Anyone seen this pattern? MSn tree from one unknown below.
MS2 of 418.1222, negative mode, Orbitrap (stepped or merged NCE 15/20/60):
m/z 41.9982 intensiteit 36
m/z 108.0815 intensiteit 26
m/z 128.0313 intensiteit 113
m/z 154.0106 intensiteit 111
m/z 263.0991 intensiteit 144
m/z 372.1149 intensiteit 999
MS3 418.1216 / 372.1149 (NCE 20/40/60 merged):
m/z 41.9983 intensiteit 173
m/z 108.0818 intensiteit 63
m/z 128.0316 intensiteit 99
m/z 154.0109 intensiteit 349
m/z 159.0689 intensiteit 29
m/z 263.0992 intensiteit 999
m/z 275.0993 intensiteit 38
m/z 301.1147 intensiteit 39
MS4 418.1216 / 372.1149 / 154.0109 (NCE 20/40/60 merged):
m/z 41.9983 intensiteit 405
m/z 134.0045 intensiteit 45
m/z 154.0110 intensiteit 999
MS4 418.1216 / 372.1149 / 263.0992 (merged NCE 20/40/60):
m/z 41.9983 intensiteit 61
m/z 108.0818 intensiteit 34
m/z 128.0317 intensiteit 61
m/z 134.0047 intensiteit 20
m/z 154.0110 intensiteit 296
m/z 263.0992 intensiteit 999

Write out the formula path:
C20H18F2N3O5-, minus CH2O2 gives C19H16F2N3O3-, minus C12H14N2O2 gives C7H2F2NO-
Question: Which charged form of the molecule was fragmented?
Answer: [M+HCOO]-
Question: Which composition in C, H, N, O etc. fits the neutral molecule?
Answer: C19H17F2N3O3
Question: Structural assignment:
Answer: C#CCNC(=O)C(=O)c1c(C)c(C(=O)Nc2ccc(F)c(F)c2)n(C)c1C
Question: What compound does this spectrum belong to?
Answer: GLP-26
